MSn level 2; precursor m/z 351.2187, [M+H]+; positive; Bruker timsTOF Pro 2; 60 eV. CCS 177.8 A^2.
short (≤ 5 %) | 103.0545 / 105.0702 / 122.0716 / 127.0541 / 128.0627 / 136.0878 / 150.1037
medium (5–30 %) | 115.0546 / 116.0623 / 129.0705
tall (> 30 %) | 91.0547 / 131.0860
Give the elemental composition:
C21H26N4O
Proposed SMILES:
Cc1ccc(N2CCCN(C(=O)C3(c4ccccc4C)CC3)CC2)nn1
